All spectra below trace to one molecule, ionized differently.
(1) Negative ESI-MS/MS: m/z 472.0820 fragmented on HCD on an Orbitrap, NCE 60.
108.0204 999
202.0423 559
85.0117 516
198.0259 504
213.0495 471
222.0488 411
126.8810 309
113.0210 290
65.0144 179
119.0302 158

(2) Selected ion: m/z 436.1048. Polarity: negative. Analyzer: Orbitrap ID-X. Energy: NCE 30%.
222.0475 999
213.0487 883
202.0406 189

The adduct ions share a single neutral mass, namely 437.1126 from 472.0820 as [M+Cl]-, 437.1121 from 436.1048 as [M-H]-.
Q: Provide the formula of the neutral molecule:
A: C22H17F2N5OS
Q: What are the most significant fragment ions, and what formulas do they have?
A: from the [M+Cl]- precursor, 213.0495 C12H9N2S-; 202.0423 C10H5FN3O-; 113.0210 C6H3F2-; 108.0204 C4H2N3O-; 65.0144 C3HN2-
Q: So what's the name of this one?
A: Isavuconazole
Q: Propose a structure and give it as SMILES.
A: CC(c1nc(-c2ccc(C#N)cc2)cs1)C(O)(Cn1cncn1)c1cc(F)ccc1F
